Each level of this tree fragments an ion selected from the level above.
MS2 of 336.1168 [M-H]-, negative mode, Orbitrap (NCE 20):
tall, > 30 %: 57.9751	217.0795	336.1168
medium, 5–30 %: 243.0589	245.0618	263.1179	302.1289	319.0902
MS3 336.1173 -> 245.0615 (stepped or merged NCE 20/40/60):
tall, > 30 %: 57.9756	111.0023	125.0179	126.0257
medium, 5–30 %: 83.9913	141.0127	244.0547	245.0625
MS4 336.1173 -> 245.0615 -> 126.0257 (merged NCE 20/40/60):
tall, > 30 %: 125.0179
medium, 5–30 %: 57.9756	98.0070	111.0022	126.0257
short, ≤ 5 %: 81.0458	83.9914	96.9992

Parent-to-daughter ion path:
C19H18N3OS- -(C7H7)-> C12H11N3OS- -(C7H5NO)-> C5H6N2S-
{"formula": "C19H19N3OS", "smiles": "CC1=C(C(=O)Nc2ccccc2)C(c2ccccc2)NC(=S)N1C"}
